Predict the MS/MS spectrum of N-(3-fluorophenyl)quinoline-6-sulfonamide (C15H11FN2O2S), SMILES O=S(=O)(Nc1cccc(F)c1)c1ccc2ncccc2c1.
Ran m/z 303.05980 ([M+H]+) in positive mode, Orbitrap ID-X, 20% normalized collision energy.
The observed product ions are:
111.04802 / 10, 129.05748 / 28, 161.04732 / 3, 192.01166 / 5, 303.06030 / 100.
